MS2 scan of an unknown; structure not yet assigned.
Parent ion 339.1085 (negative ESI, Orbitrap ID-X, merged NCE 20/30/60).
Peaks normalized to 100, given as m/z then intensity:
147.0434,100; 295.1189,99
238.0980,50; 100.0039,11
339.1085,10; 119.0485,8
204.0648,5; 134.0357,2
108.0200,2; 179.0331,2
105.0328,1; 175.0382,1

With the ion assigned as [M-H]-, the free molecule has mass 339.1085 + 1.0073 = 340.1158.
Candidates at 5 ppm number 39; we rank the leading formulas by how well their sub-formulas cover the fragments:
C17H16N4O4 -4.1 ppm, 100%
C9H18ClFN8O3 -4.9 ppm, 99%
C12H17ClN8O2 -1.5 ppm, 96%
Record: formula C17H16N4O4; mass accuracy -4.1 ppm; RDBE 12; chosen by fragment support.
Peak-by-peak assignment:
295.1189 C16H15N4O2-, loss of carbon dioxide (CO2)
238.0980 C14H12N3O-, loss of C3H3NO3
204.0648 C9H8N4O2-, loss of C8H7O2
147.0434 C7H5N3O-, loss of C10H10NO3
119.0485 C6H5N3-, loss of C11H10NO4
100.0039 C3H2NO3-, loss of C14H13N3O
These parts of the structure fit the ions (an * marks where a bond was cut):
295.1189 *CNC(=O)c1c(=O)cc(CCc2ccccc2)n2[nH]cnc12
238.0980 *c1c(=O)cc(CCc2ccccc2)n2[nH]cnc12
147.0434 *Cc1cc(=O)c(*)c2nc[nH]n12
100.0039 *C(=O)NCC(=O)O
Here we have Enarodustat, C17H16N4O4, whose SMILES is C(NC(=O)c1c(=O)cc(CCc2ccccc2)n2[nH]cnc12)C(=O)O.
